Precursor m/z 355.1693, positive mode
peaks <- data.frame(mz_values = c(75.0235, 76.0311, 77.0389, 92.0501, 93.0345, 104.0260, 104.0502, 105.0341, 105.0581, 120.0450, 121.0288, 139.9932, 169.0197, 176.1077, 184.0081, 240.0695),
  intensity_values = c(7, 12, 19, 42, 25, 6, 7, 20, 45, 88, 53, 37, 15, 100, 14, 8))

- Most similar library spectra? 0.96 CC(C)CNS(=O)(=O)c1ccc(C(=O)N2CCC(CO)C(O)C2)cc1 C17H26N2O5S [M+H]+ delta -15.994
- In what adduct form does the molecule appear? [M+H]+
- If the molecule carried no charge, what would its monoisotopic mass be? 354.1613
- Formula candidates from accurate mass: C10H26N8O2S2 (0.0 ppm), C17H26N2O4S (+2.0 ppm), C13H25F2N4O3P (-3.4 ppm), C13H19F5N6 (+8.2 ppm); 61 CHNOPSFCl formulas within 10 ppm
- Which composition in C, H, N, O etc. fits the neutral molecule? C17H26N2O4S
- What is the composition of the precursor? C17H27N2O4S+
- Annotate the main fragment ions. 176.1077 C11H14NO+, 139.9932 C6H4O2S+, 120.0450 C7H6NO+, 105.0581 C7H7N+, 92.0501 C6H6N+
- Can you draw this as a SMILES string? C(=O)(c1ccc(S(=O)(=O)NCC(C)C)cc1)N1CCC(C)C(O)C1
- Instrument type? Bruker timsTOF Pro 2
- Which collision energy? 60 eV
- CCS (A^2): 191.3
